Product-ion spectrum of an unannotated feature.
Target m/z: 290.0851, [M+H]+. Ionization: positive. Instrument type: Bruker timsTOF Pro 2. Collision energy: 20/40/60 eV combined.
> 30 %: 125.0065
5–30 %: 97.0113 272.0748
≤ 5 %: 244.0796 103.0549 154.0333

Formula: C15H15NO3S
Name: 3-[(4-methylthiophen-3-yl)formamido]-2-phenylpropanoic acid
Smiles: Cc1cscc1C(=O)NCC(C(=O)O)c1ccccc1
